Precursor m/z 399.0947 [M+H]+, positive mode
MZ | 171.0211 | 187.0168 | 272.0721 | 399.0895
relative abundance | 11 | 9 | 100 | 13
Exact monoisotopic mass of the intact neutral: 398.0872
Formulas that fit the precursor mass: C11H20F2O13 (+0.6 ppm), C13H17F3N4O5S (+0.6 ppm), C13H24Cl2F3N2O2P (-7.6 ppm); 219 CHNOPSFCl formulas within 10 ppm
Assigned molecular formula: C13H17F3N4O5S
In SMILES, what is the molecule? Cn1cc(S(=O)(=O)N2CCCC2C(=O)NCC(F)(F)F)c(=O)n(C)c1=O
MS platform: Bruker timsTOF Pro 2
Which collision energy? 20 eV
Collision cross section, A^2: 188.3
